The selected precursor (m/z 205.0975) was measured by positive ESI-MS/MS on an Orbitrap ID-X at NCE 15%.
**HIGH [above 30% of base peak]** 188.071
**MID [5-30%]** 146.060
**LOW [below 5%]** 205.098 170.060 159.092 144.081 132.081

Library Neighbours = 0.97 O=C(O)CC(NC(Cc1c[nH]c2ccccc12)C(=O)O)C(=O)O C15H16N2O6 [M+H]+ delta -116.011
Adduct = [M+H]+
Candidate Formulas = C11H12N2O2 (+1.7 ppm), C8H13FN2O3 (-3.9 ppm)
Formula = C11H12N2O2
Diagnostic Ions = 159.092 = tryptophan immonium
Class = Indolyl carboxylic acids and derivatives
Groups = carboxylic acid; primary amine; benzene ring; indole
Smiles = NC(Cc1c[nH]c2ccccc12)C(=O)O
Name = tryptophan
Reported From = Atractylodes lancea, Solanum lycopersicum and others
